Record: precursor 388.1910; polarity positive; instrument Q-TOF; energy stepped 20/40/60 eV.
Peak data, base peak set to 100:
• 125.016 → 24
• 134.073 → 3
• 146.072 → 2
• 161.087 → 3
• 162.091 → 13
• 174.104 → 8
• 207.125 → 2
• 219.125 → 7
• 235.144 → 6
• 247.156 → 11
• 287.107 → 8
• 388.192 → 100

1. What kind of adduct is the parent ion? [M+H]+
2. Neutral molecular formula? C20H26ClN5O
3. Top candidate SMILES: Cc1nc(C(=O)N(C)C)nc(N2CCC(NCc3cccc(Cl)c3)C2)c1C
